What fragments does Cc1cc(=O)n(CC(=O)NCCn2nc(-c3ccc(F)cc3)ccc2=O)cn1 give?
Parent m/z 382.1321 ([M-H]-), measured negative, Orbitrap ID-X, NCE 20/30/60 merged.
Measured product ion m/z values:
+++ (over 30%):
189.0463
++ (5 to 30%):
41.0029 [C2HO-], 166.0615 [C7H8N3O2-], 382.1320 [C19H17FN5O3-]
+ (up to 5%):
83.0246, 109.0402 [C5H5N2O-], 123.0561 [C6H7N2O-], 175.0438, 41.9981 [CNO-]
